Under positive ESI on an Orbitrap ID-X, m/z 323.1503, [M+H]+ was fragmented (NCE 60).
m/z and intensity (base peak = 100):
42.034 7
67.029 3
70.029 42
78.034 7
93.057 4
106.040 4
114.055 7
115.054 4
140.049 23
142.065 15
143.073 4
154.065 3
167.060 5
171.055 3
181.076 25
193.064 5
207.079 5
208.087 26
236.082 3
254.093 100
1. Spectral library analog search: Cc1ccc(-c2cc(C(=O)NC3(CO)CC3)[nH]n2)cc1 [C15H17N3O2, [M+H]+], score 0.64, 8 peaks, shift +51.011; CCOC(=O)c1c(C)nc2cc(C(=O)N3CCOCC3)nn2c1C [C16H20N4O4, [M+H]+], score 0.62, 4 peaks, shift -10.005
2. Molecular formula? C18H18N4O2
3. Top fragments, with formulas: 208.087 C13H10N3+; 78.034 C5H4N+; 70.029 C3H4NO+
4. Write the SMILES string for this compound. Cc1cc(-c2ccccc2)nc2cc(C(=O)N3CCOCC3)nn12
